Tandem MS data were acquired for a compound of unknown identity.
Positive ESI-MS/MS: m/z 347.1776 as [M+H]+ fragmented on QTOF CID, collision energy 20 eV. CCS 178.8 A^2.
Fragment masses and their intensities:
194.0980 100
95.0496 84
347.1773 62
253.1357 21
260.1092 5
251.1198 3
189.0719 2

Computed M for [M+H]+: 347.1776 - 1.0073 = 346.1703
Elemental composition C19H23FN2O3 (+3.0 ppm, RDBE 9), picked from 56 formulas within 10 ppm.
Taking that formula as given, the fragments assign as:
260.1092 C15H15FNO2+, loss of morpholine (C4H9NO)
253.1357 C13H18FN2O2+, loss of C6H6O
251.1198 C13H16FN2O2+, loss of C6H8O
194.0980 C11H13FNO+, loss of C8H11NO2
95.0496 C6H7O+, loss of C13H17FN2O2
Bond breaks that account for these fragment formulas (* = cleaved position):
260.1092 *C(C(=O)N(C)Cc1ccc(C)o1)c1cccc(F)c1
253.1357 *N(C)C(=O)C(c1cccc(F)c1)N1CCOCC1
251.1198 *N(C)C(=O)C(c1cccc(F)c1)N1CCOCC1
194.0980 *C(c1cccc(F)c1)N1CCOCC1
Identified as Cc1ccc(CN(C)C(=O)C(c2cccc(F)c2)N2CCOCC2)o1 (molecular formula C19H23FN2O3).
